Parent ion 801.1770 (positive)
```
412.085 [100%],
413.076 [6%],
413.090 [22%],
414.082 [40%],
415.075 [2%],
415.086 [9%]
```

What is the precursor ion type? [2M+Na]+
Elemental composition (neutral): C19H17ClFN3O3
MS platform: Bruker timsTOF Pro 2
Which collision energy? 60 eV
Collision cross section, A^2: 283.2
